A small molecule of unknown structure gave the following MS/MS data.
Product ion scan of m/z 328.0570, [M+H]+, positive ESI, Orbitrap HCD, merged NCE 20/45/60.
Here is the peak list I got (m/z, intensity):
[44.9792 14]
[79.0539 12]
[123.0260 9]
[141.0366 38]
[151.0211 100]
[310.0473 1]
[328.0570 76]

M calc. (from [M+H]+): 328.0570 - 1.0073 = 327.0497 Da
Considering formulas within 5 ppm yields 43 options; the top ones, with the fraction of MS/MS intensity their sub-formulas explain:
C15H15ClFNO2S +0.4 ppm, 100%
C16H13N3OS2 -0.9 ppm, 100%
C10H12F3N3O4S -1.0 ppm, 100%
C13H14FN3O2S2 -4.4 ppm, 100%
Candidate C16H13N3OS2 preferred (-0.9 ppm, RDBE 12); candidates such as C10H12F3N3O4S achieve the same coverage only with more heteroatom kinds.
My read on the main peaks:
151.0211 C8H7OS+, loss of C8H7N3S
123.0260 C7H7S+, loss of C9H7N3OS
79.0539 C6H7+, loss of C10H7N3OS2
44.9792 CHS+, loss of C15H13N3OS
The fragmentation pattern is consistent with CSc1cccc(C(=O)Nc2nc(-c3ccccn3)cs2)c1, formula C16H13N3OS2.
